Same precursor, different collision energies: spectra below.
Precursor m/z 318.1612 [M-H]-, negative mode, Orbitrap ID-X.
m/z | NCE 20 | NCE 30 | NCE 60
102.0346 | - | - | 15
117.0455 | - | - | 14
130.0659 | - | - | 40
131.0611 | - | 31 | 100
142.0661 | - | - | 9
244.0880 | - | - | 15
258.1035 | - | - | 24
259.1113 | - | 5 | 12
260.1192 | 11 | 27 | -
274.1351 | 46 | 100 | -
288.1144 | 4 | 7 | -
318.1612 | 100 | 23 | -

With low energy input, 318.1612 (C20H20N3O-) is the prominent product ion; with high energy input, 131.0611 (C8H7N2-) is.
formula	C20H21N3O
smiles	Cc1[nH]c2ccccc2c1Cc1nc2ccccc2n1CC(C)O
